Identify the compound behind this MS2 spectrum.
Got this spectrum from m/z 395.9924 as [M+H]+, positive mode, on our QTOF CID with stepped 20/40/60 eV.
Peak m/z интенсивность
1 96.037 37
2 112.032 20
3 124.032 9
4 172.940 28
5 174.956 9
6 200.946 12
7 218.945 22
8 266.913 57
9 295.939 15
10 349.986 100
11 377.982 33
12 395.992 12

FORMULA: C13H15BrFNO5S
SMILES: COc1cc(Br)c(F)cc1S(=O)(=O)N1CCCC(C(=O)O)C1
